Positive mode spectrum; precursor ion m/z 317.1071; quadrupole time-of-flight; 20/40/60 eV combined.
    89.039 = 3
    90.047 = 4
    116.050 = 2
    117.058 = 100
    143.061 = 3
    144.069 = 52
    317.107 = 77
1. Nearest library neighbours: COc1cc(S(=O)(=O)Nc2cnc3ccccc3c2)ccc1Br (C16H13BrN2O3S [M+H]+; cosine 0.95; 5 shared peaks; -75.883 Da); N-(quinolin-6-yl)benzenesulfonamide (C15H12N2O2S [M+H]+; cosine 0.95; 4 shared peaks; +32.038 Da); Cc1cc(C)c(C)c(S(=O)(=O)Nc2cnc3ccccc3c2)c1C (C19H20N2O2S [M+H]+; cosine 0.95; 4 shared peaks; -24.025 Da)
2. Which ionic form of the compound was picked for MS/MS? [M+H]+
3. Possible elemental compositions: C15H16N4O2S (+1.4 ppm), C12H20ClF3N2S (+3.3 ppm), C13H21N2O3PS (-3.9 ppm), C7H21ClN8S2 (-6.6 ppm), C13H15F3N4S (+9.1 ppm); 60 CHNOPSFCl formulas within 10 ppm
4. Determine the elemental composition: C15H16N4O2S
5. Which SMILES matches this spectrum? CC(C)n1cnc(S(=O)(=O)Nc2ccc3ncccc3c2)c1
